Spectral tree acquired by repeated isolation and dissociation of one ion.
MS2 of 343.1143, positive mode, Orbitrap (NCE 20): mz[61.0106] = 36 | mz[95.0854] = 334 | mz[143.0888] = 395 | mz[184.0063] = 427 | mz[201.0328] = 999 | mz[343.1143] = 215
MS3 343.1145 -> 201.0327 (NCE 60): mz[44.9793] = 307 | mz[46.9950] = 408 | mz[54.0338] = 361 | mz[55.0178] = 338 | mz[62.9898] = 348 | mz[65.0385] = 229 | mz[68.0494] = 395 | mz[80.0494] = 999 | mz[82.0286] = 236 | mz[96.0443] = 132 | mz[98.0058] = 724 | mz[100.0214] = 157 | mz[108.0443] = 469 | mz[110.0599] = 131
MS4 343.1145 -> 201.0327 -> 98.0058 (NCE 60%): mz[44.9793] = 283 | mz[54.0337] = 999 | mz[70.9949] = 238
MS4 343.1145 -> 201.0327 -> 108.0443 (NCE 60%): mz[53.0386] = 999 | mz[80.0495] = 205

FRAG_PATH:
C15H23N2O3S2+ -(C8H14S)-> C7H9N2O3S+ -(C3H5NO3)-> C4H4NS+
C15H23N2O3S2+ -(C8H14S)-> C7H9N2O3S+ -(CH3NO2S)-> C6H6NO+
1. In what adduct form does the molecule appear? [M+H]+
2. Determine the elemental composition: C15H22N2O3S2
3. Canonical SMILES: CSCC1CCC(NC(=O)c2ncccc2S(C)(=O)=O)CC1
